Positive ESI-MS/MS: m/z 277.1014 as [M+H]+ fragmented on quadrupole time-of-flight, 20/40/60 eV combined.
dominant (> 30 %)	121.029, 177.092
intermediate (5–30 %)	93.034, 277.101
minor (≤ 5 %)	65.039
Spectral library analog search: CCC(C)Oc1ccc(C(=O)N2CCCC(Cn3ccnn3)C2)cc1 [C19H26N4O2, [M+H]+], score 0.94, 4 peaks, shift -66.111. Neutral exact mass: 276.0932. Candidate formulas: C8H15F3N2O5 (+3.0 ppm), C14H16N2O2S (+3.2 ppm), C11H14F2N2O4 (+7.1 ppm), C9H16F4N2OS (+7.9 ppm), C11H20N2O2S2 (-9.0 ppm); 36 CHNOPSFCl formulas within 10 ppm. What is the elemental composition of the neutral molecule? C14H16N2O2S. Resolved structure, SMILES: CC(C)COc1ccc(C(=O)Nc2nccs2)cc1.
